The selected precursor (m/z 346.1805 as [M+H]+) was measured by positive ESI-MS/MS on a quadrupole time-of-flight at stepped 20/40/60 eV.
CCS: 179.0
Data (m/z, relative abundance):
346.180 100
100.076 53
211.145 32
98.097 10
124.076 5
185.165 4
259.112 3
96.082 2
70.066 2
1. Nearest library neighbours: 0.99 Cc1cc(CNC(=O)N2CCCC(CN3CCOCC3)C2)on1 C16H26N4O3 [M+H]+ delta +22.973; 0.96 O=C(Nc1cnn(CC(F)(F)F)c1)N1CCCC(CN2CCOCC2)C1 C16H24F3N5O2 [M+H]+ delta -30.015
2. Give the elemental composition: C15H27N3O4S
3. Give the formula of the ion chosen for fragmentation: C15H28N3O4S+
4. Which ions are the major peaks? 259.112 C11H19N2O3S+, 211.145 C11H19N2O2+, 185.165 C10H21N2O+, 124.076 C7H10NO+, 100.076 C5H10NO+, 98.097 C6H12N+
5. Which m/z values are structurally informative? 100.076 = methylene-morpholinium
6. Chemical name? (3R)-N-(1,1-dioxo-1lambda6-thiolan-3-yl)-3-[(morpholin-4-yl)methyl]piperidine-1-carboxamide
7. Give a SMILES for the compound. O=C(NC1CCS(=O)(=O)C1)N1CCCC(CN2CCOCC2)C1
